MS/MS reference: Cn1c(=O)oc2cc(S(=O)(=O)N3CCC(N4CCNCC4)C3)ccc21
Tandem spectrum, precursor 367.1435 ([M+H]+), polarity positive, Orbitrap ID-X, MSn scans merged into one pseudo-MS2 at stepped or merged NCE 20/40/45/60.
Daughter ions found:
44.050 / 152 [C2H6N+];
65.039 / 268 [C5H5+];
68.049 / 146 [C4H6N+];
85.076 / 131 [C4H9N2+];
87.092 / 527 [C4H11N2+];
92.049 / 742 [C6H6N+];
125.107 / 167 [C7H13N2+];
148.039 / 533 [C8H6NO2+];
164.034 / 413;
176.046 / 205;
212.001 / 644 [C8H6NO4S+];
367.143 / 999 [C16H23N4O4S+]
